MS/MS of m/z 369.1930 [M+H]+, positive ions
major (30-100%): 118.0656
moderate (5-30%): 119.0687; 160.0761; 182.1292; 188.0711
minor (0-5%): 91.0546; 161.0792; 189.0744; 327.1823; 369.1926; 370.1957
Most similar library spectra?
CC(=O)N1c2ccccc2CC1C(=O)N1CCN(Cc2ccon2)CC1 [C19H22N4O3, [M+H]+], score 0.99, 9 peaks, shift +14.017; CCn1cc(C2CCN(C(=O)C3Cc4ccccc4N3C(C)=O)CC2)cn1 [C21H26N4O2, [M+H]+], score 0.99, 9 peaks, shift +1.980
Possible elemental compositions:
C20H24N4O3 (+2.4 ppm), C20H24F4N2 (-5.0 ppm), C13H29FN6OS2 (+7.9 ppm); 58 CHNOPSFCl formulas within 10 ppm
Q: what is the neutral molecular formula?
C20H24N4O3
Top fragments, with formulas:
188.0711 C11H10NO2+, 182.1292 C9H16N3O+, 160.0761 C10H10NO+, 118.0656 C8H8N+, 91.0546 C7H7+
Peaks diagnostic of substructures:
91.0546 = benzyl/tropylium
How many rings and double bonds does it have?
11
Substructures:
amide, tertiary amine, benzene ring, piperazine
What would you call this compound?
1-[(2S)-2-{4-[(3-methyl-1,2-oxazol-5-yl)methyl]piperazine-1-carbonyl}-2,3-dihydro-1H-indol-1-yl]ethan-1-one
What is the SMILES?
CC(=O)N1c2ccccc2CC1C(=O)N1CCN(Cc2cc(C)no2)CC1
Instrument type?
Bruker timsTOF Pro 2
Collision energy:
20/40/60 eV combined
Collision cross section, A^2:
186.8
